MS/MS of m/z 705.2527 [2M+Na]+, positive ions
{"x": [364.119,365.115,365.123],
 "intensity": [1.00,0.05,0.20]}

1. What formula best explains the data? C17H19N5OS
2. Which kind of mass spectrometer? Bruker timsTOF Pro 2
3. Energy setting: 20 eV
4. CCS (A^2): 260.8
